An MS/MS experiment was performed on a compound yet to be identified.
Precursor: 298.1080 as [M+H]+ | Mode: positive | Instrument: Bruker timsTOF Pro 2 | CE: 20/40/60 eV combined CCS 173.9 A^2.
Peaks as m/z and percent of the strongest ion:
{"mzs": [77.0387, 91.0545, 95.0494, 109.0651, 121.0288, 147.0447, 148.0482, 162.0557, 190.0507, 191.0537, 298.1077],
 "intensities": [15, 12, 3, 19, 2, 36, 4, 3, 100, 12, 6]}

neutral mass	297.1001
precursor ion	C17H16NO4+
fragments	190.0507 C10H8NO3+; 147.0447 C9H7O2+; 109.0651 C7H9O+; 91.0545 C7H7+; 77.0387 C6H5+
diagnostic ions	77.0387 = phenyl
formula	C17H15NO4
rdbe	11
groups	amide; benzene ring; furan
smiles	Cc1ccc(C(C)NC(=O)c2cc(=O)c3ccccc3o2)o1
